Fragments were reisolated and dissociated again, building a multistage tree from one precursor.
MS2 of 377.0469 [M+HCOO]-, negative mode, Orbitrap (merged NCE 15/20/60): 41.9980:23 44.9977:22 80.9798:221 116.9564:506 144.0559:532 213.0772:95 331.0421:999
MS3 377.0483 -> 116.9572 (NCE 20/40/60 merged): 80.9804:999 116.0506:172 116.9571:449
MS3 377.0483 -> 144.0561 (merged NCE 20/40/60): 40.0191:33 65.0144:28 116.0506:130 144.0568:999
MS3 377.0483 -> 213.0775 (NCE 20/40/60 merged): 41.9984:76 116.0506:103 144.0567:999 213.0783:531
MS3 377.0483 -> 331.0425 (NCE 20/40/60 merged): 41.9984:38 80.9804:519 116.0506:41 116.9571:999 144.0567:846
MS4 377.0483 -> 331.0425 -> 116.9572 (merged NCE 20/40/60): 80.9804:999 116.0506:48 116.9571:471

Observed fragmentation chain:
C16H14ClN4O3S- -(C12H12N4O3)-> C4H2ClS-
C16H14ClN4O3S- -(C8H8ClNO3S)-> C8H6N3-
C16H14ClN4O3S- -(C5H5ClO2S)-> C11H9N4O-
C16H14ClN4O3S- -(CH2O2)-> C15H12ClN4OS- -(C11H10N4O)-> C4H2ClS-
formula: C15H13ClN4OS
smiles: O=C(NCCn1ccc(-c2ccncc2)n1)c1ccc(Cl)s1
